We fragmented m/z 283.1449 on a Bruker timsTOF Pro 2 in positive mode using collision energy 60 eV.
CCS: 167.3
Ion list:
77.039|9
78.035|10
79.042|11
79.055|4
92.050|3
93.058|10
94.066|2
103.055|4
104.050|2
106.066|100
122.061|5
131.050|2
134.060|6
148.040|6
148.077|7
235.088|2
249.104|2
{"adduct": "[M+H]+", "neutral_mass": "282.1368", "precursor_ion": "C17H19N2O2+", "fragments": "106.066 C7H8N+; 79.042 C5H5N+; 78.035 C5H4N+", "diagnostic_ions": "77.039 = phenyl", "formula": "C17H18N2O2", "rdbe": "10", "groups": "amide; phenol; benzene ring; pyridine", "smiles": "CC(C(=O)N1CCCc2cccc(O)c21)c1cccnc1"}
